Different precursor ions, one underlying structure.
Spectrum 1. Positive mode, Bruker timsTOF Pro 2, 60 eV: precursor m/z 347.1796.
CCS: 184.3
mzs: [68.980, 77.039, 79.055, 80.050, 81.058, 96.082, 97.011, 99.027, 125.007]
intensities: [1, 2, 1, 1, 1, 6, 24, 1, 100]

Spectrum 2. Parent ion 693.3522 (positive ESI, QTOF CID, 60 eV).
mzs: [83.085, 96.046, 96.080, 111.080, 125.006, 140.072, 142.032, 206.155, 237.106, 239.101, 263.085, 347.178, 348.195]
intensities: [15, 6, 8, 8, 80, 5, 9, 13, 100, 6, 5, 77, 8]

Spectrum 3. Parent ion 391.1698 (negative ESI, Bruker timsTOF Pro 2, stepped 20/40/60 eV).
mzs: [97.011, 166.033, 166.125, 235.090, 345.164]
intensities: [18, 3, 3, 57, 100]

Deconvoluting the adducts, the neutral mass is 346.1723 from 347.1796 as [M+H]+, 346.1725 from 693.3522 as [2M+H]+, 346.1716 from 391.1698 as [M+HCOO]-.
Anyone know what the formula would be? C19H26N2O2S
Q: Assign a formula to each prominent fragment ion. from the [M+H]+ precursor, 125.007 C6H5OS+, 97.011 C5H5S+, 96.082 C6H10N+
Inferred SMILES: Cc1cc(C(=O)NC2CC3CN(C(=O)CC4CC4(C)C)CC32)cs1
